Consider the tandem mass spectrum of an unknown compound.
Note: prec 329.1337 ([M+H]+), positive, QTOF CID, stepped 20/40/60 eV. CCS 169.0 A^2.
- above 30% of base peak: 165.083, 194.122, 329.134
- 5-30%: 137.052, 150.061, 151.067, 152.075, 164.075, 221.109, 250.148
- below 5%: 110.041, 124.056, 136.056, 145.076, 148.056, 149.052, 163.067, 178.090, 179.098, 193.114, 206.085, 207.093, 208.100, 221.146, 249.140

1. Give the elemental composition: C15H21FN2O3S
2. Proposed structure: CCCN1CCN(C(=O)C(C)S(C)(=O)=O)c2cc(F)ccc21
3. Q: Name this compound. 1-(7-fluoro-4-propyl-1,2,3,4-tetrahydroquinoxalin-1-yl)-2-methanesulfonylpropan-1-one
